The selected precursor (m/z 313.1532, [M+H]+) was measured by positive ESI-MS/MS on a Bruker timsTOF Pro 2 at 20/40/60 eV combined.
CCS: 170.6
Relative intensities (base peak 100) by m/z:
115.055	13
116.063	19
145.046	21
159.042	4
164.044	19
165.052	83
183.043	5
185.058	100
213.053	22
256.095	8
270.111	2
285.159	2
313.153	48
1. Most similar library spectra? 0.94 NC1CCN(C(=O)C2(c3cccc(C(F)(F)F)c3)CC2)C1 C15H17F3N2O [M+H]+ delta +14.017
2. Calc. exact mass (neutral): 312.1449
3. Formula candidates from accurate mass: C13H21ClN6O (-2.0 ppm), C15H24ClF3O (-2.7 ppm), C16H19F3N2O (+3.1 ppm); 35 CHNOPSFCl formulas within 10 ppm
4. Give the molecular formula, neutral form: C16H19F3N2O
5. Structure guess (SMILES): CC1CN(C(=O)C2(c3cccc(C(F)(F)F)c3)CC2)CCN1
